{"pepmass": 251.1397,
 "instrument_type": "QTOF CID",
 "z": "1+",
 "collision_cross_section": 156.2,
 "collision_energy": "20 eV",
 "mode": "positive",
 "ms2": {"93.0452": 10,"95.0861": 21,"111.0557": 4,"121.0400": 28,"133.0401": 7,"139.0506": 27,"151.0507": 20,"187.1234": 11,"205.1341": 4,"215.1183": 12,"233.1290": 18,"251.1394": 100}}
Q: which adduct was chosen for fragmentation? [M+H]+. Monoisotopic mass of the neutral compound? 250.1317. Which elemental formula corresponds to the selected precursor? C13H19N2O3+. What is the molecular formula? C13H18N2O3. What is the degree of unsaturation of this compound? 6. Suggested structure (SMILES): O=C(O)c1cccc(NCC2(CCO)CCC2)n1.
